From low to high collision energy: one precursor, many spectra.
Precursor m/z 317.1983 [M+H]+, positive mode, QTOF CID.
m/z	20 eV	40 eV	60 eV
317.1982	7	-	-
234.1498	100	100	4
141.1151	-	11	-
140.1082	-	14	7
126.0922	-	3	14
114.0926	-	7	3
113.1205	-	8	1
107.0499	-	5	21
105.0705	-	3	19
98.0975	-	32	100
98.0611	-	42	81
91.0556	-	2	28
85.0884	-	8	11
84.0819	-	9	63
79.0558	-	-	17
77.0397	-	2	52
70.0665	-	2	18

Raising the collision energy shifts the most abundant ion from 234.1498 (C14H20NO2+) to 98.0975 (C6H12N+).
fragments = 234.1498 C14H20NO2+, 141.1151 C6H13N4+, 140.1082 C8H14NO+, 126.0922 C7H12NO+, 107.0499 C7H7O+, 105.0705 C8H9+, 98.0975 C6H12N+, 98.0611 C5H8NO+
formula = C17H24N4O2
smiles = c1cccc(OCC2CN(Cc3nncn3C)CC(C)(C)O2)c1
